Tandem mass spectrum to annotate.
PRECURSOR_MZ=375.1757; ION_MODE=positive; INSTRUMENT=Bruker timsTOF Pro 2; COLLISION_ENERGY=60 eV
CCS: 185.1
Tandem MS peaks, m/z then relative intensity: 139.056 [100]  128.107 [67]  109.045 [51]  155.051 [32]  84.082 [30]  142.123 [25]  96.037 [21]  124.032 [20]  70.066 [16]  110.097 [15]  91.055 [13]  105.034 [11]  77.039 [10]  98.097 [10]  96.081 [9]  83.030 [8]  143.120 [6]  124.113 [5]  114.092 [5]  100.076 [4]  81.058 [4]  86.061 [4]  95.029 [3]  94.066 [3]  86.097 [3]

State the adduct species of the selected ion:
[M+H]+
What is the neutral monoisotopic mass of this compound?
374.1676
Which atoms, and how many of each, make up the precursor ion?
C17H28FN2O4S+
Identify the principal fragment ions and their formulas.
142.123 C8H16NO+, 139.056 C8H8FO+, 128.107 C7H14NO+, 124.032 C7H5FO+, 109.045 C7H6F+, 96.037 C6H5F+, 84.082 C5H10N+, 70.066 C4H8N+
Note: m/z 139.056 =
C8H8FO+
Seeing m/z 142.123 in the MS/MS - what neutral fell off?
C9H12FNO3S
Marker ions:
109.045 = fluorobenzyl
What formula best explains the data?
C17H27FN2O4S
RDB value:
5
Can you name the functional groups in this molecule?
methoxy, tertiary amine, sulfonamide, benzene ring, morpholine, aryl fluoride
Propose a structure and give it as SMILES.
O1C(C)CN(CCN(C)S(=O)(=O)c2ccc(OC)c(F)c2C)CC1C
